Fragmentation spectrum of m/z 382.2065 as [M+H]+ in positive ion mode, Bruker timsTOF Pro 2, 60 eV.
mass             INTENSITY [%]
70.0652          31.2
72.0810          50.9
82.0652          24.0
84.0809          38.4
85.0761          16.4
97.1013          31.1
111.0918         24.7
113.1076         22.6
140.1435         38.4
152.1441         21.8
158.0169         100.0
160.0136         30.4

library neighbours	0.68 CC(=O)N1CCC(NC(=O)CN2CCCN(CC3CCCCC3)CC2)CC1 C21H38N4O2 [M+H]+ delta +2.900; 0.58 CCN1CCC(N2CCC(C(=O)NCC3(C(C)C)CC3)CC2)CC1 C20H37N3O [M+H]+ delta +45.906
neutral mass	381.1983
formula	C20H29ClFN3O
fragments	158.0169 C7H6ClFN+; 140.1435 C9H18N+; 84.0809 C5H10N+; 72.0810 C4H10N+; 70.0652 C4H8N+
smiles	O=C(CN1CCCN(CC2CCCCC2)CC1)Nc1cc(Cl)ccc1F
name	N-(5-chloro-2-fluorophenyl)-2-[4-(cyclohexylmethyl)-1,4-diazepan-1-yl]acetamide
